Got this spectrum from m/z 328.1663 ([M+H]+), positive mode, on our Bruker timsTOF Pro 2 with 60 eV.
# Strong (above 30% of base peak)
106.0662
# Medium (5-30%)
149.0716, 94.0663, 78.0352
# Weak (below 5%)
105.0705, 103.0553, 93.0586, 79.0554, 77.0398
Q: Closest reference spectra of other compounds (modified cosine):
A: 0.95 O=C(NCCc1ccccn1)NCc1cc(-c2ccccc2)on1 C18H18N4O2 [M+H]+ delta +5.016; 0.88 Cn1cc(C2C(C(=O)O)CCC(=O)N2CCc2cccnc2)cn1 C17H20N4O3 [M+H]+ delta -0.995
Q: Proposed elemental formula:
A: C18H21N3O3
Q: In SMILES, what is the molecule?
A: n1ccccc1CCNC(=O)NC1COc2c(cccc2OC)C1
